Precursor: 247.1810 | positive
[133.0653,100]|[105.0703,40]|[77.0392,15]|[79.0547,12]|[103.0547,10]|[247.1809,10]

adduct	[M+H]+
formula	C15H22N2O
precursor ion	C15H23N2O+
fragments	133.0653 C9H9O+, 105.0703 C8H9+, 103.0547 C8H7+, 79.0547 C6H7+, 77.0392 C6H5+
smiles	CNCC1CCN(C(=O)c2ccc(C)cc2C)C1
instrument	Bruker timsTOF Pro 2
collision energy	stepped 20/40/60 eV
ccs	159.9
